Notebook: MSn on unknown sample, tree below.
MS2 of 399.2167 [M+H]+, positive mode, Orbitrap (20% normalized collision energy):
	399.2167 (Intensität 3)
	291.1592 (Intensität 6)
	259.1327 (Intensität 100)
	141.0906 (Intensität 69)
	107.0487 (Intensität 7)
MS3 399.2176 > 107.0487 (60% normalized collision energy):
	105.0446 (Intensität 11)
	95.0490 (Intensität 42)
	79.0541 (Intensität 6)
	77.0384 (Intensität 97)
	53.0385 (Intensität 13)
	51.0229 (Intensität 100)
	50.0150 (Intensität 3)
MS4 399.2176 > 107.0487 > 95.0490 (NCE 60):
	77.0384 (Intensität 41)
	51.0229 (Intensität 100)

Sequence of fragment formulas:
C24H31O5+ -(C17H24O4)-> C7H7O+ -(C)-> C6H7O+
formula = C24H30O5
smiles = C1C(=O)C2C(c3ccccc3OC)C3=C(CC(C)(C)CC3=O)OC2(O)CC1(C)C
name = 4a-hydroxy-9-(2-methoxyphenyl)-3,3,6,6-tetramethyl-3,4,4a,5,6,7,9,9a-octahydro-1H-xanthene-1,8(2H)-dione
